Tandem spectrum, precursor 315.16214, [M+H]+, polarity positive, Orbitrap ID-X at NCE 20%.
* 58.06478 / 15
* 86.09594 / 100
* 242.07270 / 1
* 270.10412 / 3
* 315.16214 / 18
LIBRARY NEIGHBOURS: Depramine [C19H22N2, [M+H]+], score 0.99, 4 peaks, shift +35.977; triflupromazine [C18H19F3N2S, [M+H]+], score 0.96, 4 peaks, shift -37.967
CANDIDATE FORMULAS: C19H23ClN2 (-0.4 ppm), C9H21ClF2N8 (+0.9 ppm), C14H20F2N4O2 (-1.8 ppm), C15H24FN2O2P (-3.4 ppm), C16H24ClFN2O (-4.0 ppm); 15 CHNOPSFCl formulas within 5 ppm
FORMULA: C19H23ClN2
FRAGMENTS: 86.09594 C5H12N+; 58.06478 C3H8N+
DIAGNOSTIC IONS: 58.06478 = dimethyliminium
CLASS: Dibenzazepines
NAME: clomipramine
SMILES: CN(C)CCCN1c2ccccc2CCc2ccc(Cl)cc21
